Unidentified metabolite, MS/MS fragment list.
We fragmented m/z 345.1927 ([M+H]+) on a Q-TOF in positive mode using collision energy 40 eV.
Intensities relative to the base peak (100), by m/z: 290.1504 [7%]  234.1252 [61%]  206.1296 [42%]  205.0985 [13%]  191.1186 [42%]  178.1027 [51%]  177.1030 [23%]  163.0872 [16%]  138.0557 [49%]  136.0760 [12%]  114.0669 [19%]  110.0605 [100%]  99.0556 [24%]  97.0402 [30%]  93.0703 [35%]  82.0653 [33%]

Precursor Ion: C18H25N4O3+
Formula: C18H24N4O3
Groups: amide; pyrrolidine
Smiles: CCc1nnc(C23CCCC2CN(C(=O)c2oc(CC)nc2C)C3)o1
